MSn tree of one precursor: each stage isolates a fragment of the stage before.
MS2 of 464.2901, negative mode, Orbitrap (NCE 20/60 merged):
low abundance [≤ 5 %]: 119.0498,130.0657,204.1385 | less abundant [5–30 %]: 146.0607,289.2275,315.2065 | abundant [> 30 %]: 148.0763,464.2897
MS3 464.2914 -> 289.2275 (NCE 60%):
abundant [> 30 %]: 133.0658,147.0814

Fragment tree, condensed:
C28H38N3O3- -(C10H9NO2)-> C18H29N2O-
- which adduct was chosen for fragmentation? [M-H]-
- Which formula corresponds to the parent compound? C28H39N3O3
- Name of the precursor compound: JDTic
- Assigned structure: CC(C)C(CN1CCC(C)(c2cccc(O)c2)C(C)C1)NC(=O)C1Cc2ccc(O)cc2CN1
